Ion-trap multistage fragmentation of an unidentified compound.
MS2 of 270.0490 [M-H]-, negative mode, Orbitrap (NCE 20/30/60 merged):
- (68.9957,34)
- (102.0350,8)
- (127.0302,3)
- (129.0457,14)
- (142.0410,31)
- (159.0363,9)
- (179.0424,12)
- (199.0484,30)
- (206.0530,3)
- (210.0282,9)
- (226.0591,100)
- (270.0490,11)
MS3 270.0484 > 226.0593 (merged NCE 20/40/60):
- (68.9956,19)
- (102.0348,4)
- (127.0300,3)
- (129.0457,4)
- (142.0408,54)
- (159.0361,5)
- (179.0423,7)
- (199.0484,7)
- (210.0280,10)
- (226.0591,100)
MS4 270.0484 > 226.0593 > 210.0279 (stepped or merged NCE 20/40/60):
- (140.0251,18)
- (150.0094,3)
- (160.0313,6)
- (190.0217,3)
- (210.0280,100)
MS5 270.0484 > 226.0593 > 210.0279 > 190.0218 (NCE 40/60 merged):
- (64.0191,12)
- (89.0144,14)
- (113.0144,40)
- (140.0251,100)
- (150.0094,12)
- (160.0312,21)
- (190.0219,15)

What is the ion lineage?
C11H7F3N3O2- -(CO2)-> C10H7F3N3- -(CH4)-> C9H3F3N3- -(FH)-> C9H2F2N3-
formula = C11H8F3N3O2
smiles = O=C(O)CNc1nc(C(F)(F)F)nc2ccccc12
name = 2-{[2-(trifluoromethyl)quinazolin-4-yl]amino}acetic acid
